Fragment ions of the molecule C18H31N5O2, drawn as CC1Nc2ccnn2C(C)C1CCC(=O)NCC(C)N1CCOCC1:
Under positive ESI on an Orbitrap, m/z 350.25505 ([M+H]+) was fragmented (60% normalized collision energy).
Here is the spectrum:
s over 30%: m/z 110.07101
m 5 to 30%: m/z 58.06488 162.10263
w up to 5%: m/z 95.08523 128.10683 154.12256
